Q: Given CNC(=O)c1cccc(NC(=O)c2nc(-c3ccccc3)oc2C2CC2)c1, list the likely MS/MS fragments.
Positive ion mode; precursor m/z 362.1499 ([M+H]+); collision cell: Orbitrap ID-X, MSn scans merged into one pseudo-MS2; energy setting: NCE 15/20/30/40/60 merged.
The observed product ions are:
strong, over 30% at m/z 104.049 [C7H6N+] / 184.076 [C12H10NO+] / 230.081.
medium, 5 to 30% at m/z 53.039 / 103.054 / 129.070 / 212.071 [C13H10NO2+] / 331.108 [C20H15N2O3+].
